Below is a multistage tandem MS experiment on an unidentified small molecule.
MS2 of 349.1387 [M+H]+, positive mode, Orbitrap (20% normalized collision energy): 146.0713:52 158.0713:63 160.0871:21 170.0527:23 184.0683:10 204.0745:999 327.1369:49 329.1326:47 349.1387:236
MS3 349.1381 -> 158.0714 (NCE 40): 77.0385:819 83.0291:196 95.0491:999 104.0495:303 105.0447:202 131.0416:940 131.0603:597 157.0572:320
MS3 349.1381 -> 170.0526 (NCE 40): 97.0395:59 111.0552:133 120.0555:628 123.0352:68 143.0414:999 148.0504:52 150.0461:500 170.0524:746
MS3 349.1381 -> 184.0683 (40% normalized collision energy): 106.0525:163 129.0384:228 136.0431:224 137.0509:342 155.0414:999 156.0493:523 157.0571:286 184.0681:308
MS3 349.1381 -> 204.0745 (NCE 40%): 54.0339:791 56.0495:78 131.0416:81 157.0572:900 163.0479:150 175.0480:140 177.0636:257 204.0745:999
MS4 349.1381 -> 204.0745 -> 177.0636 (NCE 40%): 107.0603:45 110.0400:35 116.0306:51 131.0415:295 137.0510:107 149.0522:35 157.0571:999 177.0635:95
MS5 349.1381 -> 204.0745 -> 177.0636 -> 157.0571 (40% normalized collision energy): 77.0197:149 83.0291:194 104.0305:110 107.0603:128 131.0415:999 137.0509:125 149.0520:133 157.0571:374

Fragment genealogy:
C16H16F3N6+ -(C7H8F3N3)-> C9H8N3+
C16H16F3N6+ -(C9H10FN3)-> C7H6F2N3+
C16H16F3N6+ -(C8H8FN3)-> C8H8F2N3+
C16H16F3N6+ -(C8H7N3)-> C8H9F3N3+ -(CHN)-> C7H8F3N2+ -(FH)-> C7H7F2N2+
FORMULA: C16H15F3N6
SMILES: FC(F)(F)c1cc2n(n1)CCN(Cc1nncn1-c1ccccc1)C2
